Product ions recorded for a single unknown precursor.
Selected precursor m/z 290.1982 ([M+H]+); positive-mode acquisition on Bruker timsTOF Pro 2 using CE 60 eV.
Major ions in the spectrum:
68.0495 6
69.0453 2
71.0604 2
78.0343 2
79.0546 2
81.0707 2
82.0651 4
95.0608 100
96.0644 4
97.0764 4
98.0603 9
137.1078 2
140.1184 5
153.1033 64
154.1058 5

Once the [M+H]+ adduct is accounted for, M = 290.1982 - 1.0073 = 289.1909 Da.
8 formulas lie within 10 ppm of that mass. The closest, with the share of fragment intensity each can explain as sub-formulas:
C12H24FN5O2 -1.7 ppm, 95%
C15H23N5O +2.3 ppm, 96%
C13H28N3O2P -3.4 ppm, 95%
C14H28ClN3O -4.0 ppm, 16%
C12H27N5OS -9.4 ppm, 95%
Fragment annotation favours C15H23N5O, with a +2.3 ppm error and RDBE of 7.
Assigned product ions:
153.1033 C8H13N2O+, loss of C7H11N3
140.1184 C7H14N3+, loss of C8H10N2O
97.0764 C5H9N2+, loss of C10H15N3O
95.0608 C5H7N2+, loss of C10H17N3O
82.0651 C5H8N+, loss of C10H16N4O
68.0495 C4H6N+, loss of C11H18N4O
Annotation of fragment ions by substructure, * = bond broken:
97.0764 *CCc1cn[nH]c1
95.0608 *CCc1cn[nH]c1
The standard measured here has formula C15H23N5O and structure C1CC(c2nnc(CC)o2)C(C)N(CCc2cn[nH]c2)C1.
